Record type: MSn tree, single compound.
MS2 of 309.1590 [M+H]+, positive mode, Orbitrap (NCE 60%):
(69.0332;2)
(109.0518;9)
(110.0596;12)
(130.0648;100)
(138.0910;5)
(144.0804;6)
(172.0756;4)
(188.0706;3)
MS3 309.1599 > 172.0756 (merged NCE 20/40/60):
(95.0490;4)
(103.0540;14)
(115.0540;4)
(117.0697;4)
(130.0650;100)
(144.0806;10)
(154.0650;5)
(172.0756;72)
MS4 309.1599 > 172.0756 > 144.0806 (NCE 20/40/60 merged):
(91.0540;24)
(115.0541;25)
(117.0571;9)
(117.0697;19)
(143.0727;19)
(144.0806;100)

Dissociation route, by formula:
C19H21N2O2+ -(C8H11NO)-> C11H10NO+ -(CO)-> C10H10N+
Question: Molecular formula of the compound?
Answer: C19H20N2O2
Question: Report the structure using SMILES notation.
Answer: CCOc1ccccc1NC(=O)CCc1cccc2[nH]ccc12
Question: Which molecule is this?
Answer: N-(2-ETHOXYPHENYL)-3-(1H-INDOL-4-YL)PROPANAMIDE
